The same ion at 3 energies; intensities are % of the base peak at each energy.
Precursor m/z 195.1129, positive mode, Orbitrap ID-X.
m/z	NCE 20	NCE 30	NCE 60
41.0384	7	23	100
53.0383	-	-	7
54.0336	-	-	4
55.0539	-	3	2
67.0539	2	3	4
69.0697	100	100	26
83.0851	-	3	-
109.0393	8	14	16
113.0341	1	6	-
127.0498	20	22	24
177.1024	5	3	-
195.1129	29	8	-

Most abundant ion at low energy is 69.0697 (C5H9+); at high energy it is 41.0384 (C3H5+).
- What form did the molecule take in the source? [M+H]+
- Neutral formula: C10H14N2O2
- SMILES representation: C1(C(C)n2nc(C(=O)O)cc2C)CC1
